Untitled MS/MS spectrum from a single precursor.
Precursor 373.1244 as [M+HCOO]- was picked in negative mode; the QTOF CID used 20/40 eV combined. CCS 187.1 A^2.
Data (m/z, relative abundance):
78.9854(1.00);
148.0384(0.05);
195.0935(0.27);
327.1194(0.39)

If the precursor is [M+HCOO]-, then M = 373.1244 - 44.9982 = 328.1262 Da.
formula_candidates=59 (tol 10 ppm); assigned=C15H21FN2O3S; error=+1.5 ppm; rdbe=6
Key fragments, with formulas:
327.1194 C15H20FN2O3S-, loss of formic acid from the adduct (CH2O2)
195.0935 C10H12FN2O-, loss of C6H10O4S
78.9854 CH3O2S-, loss of C15H19FN2O3
Record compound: N-[3-(3-fluorophenyl)propyl]-3-methanesulfonylpyrrolidine-1-carboxamide [C15H21FN2O3S] CS(=O)(=O)C1CCN(C(=O)NCCCc2cccc(F)c2)C1
